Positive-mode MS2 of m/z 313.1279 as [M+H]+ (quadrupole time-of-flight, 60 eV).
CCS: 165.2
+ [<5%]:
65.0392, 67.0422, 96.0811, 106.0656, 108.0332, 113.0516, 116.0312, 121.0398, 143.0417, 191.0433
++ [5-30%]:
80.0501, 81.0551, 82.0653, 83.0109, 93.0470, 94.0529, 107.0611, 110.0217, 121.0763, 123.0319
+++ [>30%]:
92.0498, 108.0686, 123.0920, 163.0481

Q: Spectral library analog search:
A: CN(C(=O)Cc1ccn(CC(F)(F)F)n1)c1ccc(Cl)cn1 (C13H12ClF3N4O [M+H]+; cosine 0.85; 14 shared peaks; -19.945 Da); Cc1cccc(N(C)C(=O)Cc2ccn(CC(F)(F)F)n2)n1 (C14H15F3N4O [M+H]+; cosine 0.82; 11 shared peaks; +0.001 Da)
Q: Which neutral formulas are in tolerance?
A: C11H17ClN8O (-2.4 ppm), C14H15F3N4O (+2.7 ppm), C14H18F2N4S (-4.5 ppm), C12H20N6S2 (+4.9 ppm), C10H22Cl2N6O (-8.3 ppm); 42 CHNOPSFCl formulas within 10 ppm
Q: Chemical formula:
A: C14H15F3N4O
Q: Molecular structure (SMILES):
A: Cc1ccc(N(C)C(=O)Cc2ccn(CC(F)(F)F)n2)nc1
